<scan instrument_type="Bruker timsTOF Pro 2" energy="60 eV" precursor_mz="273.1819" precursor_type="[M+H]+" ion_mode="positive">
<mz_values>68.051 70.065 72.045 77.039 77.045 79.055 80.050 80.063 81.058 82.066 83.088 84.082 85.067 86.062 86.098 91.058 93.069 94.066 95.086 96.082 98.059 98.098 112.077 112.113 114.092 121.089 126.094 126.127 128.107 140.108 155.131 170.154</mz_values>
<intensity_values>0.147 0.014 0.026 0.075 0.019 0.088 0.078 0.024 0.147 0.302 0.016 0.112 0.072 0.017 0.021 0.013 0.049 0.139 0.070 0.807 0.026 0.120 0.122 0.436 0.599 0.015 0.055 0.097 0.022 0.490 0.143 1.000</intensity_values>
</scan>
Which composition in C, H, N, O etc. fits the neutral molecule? C13H24N2O4. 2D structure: CC1CN(C(C(=O)NCC(=O)O)C(C)C)CC(C)O1.
